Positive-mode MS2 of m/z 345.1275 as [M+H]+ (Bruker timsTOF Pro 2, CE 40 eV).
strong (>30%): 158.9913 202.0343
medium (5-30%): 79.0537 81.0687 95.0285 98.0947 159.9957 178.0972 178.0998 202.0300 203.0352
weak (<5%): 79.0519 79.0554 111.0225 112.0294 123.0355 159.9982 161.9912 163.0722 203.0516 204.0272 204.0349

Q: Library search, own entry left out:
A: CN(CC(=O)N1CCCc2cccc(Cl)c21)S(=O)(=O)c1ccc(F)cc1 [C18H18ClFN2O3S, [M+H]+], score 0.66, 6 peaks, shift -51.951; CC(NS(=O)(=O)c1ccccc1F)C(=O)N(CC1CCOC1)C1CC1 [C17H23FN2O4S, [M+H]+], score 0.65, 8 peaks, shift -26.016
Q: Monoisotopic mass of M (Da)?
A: 344.1206
Q: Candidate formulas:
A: C18H17F5O (+0.8 ppm), C15H21FN2O4S (-1.1 ppm), C14H19F2N4O2P (-3.3 ppm); 81 CHNOPSFCl formulas within 10 ppm
Q: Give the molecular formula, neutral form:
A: C15H21FN2O4S
Q: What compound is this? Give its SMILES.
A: Fc1ccccc1S(=O)(=O)NC(C)C(=O)NCCC1(CO)CC1
